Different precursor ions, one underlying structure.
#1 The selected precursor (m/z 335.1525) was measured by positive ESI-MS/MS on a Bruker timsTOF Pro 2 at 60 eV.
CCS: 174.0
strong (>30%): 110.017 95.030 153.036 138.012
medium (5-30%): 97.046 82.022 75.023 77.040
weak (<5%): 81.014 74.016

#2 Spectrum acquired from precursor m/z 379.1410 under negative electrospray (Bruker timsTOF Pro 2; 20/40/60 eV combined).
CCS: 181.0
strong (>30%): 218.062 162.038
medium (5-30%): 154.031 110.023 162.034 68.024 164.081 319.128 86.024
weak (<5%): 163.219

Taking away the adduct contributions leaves 334.1452 from 335.1525 as [M+H]+, 334.1428 from 379.1410 as [M+HCOO]-.
{"formula": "C16H19FN4O3", "fragments": "from the [M+HCOO]- precursor, 218.062 C12H9FNO2-, 164.081 C8H10N3O-, 162.038 C9H5FNO-, 154.031 C7H5FNO2-, 68.024 C2H2N3-", "smiles": "COc1ccc(F)cc1C(=O)N1CCCC(O)(Cn2ccnn2)C1"}
